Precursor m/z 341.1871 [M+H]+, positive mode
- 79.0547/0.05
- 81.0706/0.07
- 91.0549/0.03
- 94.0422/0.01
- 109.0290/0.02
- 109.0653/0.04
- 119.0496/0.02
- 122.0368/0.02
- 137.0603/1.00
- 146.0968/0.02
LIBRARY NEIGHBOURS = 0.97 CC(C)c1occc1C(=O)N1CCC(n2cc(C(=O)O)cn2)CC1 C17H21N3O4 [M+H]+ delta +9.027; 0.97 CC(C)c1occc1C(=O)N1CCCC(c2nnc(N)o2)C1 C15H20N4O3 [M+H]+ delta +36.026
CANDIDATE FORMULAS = C17H31ClF2S (-1.4 ppm), C20H24N2O3 (+3.3 ppm), C17H28ClF3O (+5.1 ppm), C15H22F2N6O (-7.3 ppm), C17H25F5O (-8.0 ppm); 41 CHNOPSFCl formulas within 10 ppm
FORMULA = C20H24N2O3
GROUPS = amide; lactam; benzene ring; furan
SMILES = CC(C)c1occc1C(=O)N(C)C1CCCN(c2ccccc2)C1=O
NAME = N-methyl-N-(2-oxo-1-phenylpiperidin-3-yl)-2-(propan-2-yl)furan-3-carboxamide
INSTRUMENT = Bruker timsTOF Pro 2
COLLISION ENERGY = 40 eV
